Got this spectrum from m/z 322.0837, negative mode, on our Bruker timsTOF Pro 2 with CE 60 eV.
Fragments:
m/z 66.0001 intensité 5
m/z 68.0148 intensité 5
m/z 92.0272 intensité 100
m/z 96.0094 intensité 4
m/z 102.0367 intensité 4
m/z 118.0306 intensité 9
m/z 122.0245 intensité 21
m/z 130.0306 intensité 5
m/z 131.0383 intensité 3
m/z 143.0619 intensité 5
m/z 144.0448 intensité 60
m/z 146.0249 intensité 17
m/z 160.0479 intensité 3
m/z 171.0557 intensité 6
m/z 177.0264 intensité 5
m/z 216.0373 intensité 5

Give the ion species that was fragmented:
[M-H]-
State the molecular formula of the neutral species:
C17H13N3O4
Structure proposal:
O=C(NCc1coc(-c2ccccc2)n1)c1cccc([N+](=O)[O-])c1
